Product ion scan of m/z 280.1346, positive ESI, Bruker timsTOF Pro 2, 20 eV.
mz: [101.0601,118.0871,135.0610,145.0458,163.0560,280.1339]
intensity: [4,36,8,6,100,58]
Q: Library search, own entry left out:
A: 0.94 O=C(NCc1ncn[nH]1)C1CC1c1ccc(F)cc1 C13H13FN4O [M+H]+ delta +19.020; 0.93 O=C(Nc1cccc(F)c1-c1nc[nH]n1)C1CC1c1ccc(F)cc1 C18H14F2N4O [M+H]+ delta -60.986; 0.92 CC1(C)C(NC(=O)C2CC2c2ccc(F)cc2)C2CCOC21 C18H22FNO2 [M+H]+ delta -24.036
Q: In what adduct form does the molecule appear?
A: [M+H]+
Q: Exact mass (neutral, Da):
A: 279.1271
Q: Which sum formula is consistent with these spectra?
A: C15H18FNO3
Q: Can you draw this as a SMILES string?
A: O=C(NCC1COCCO1)C1CC1c1cccc(F)c1
